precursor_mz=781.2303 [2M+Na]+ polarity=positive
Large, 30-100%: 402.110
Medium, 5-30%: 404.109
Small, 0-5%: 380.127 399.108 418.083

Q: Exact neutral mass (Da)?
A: 379.1202
Q: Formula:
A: C17H21N3O5S
Q: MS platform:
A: Bruker timsTOF Pro 2
Q: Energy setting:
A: 20/40/60 eV combined
Q: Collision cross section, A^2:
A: 265.8
